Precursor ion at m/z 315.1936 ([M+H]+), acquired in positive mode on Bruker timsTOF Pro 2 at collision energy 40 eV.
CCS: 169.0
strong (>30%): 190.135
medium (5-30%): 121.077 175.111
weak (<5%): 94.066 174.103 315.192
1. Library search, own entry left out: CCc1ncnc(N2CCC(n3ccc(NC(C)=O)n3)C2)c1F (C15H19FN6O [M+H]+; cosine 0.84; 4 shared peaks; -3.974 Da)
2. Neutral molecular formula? C16H22N6O
3. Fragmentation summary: 190.135 C11H16N3+; 121.077 C7H9N2+
4. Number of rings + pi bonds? 9
5. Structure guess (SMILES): CC(=O)Nc1ccn(C2CCN(c3ccnc(C(C)C)n3)C2)n1
